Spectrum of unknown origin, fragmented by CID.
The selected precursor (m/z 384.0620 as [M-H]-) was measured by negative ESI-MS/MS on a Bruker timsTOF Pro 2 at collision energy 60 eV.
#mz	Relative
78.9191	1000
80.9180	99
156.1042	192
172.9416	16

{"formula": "C17H21BrFNO3", "smiles": "C(=O)(O)CCC1CCCN(C(=O)CCc2ccc(Br)cc2F)C1"}
